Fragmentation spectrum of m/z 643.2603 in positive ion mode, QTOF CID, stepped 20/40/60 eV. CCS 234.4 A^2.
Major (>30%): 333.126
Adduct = [2M+Na]+
Formula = C15H22N2O3S
Precursor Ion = C30H44N4NaO6S2+
Rdbe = 6
